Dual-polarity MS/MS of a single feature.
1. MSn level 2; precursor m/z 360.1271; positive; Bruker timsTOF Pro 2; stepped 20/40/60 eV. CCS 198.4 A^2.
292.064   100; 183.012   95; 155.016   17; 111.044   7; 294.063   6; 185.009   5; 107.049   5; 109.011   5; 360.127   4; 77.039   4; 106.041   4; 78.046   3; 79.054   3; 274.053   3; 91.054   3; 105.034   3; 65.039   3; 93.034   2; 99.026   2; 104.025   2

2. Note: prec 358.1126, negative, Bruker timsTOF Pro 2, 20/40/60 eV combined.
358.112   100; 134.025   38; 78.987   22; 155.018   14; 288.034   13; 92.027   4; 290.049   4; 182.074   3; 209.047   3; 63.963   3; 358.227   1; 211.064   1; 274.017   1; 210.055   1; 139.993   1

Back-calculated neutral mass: 359.1198 from 360.1271 as [M+H]+, 359.1199 from 358.1126 as [M-H]-.
1. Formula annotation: C19H21NO4S
2. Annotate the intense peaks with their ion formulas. from the [M+H]+ precursor, 292.064 C14H14NO4S+, 183.012 C8H7O3S+, 155.016 C7H7O2S+, 109.011 C6H5S+, 107.049 C7H7O+
3. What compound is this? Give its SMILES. CS(=O)(=O)c1cccc(C(=O)Nc2cccc(OC3CCCC3)c2)c1
4. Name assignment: N-[3-(cyclopentyloxy)phenyl]-3-methanesulfonylbenzamide
